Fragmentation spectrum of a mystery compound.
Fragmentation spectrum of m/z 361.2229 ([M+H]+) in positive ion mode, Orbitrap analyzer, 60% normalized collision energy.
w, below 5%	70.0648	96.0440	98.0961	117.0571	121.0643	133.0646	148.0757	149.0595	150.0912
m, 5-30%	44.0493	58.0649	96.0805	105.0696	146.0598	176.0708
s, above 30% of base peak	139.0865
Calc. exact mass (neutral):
360.2161
Elemental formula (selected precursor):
C19H29N4O3+
Determine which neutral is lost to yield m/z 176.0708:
C9H19N3O
What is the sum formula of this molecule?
C19H28N4O3
What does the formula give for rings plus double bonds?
8
Functional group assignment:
amide, methoxy, tertiary amine, urea, benzene ring, piperidine
Proposed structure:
COc1cccc2c1CN(C(=O)NC1CCN(CC(=O)N(C)C)CC1)C2
